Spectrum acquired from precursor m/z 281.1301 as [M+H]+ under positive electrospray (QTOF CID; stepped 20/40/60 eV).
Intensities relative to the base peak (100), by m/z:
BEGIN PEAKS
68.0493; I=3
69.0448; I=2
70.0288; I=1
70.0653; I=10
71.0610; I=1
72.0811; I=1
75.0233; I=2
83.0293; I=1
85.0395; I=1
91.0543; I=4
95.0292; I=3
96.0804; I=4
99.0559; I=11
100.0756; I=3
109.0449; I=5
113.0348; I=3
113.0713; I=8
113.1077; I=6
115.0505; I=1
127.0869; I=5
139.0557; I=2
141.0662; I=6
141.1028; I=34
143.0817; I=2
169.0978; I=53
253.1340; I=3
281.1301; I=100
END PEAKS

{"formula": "C14H17FN2O3", "smiles": "CCN1CCN(CCOc2ccccc2F)C(=O)C1=O"}
